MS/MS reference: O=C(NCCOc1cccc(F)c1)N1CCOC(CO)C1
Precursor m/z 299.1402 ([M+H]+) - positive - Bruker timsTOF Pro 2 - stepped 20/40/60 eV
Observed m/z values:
Big peaks (>30%): m/z 299.141 [C14H20FN2O4+],187.108 [C8H15N2O3+],144.066 [C6H10NO3+],118.087 [C5H12NO2+]
Mid-size peaks (5-30%): m/z 156.083 [C8H11FNO+],100.076 [C5H10NO+]
Small peaks (<5%): m/z 281.130 [C14H18FN2O3+],114.055 [C5H8NO2+],113.071 [C5H9N2O+],88.076 [C4H10NO+],88.040 [C3H6NO2+],82.065 [C5H8N+],74.060 [C3H8NO+],70.029 [C3H4NO+]
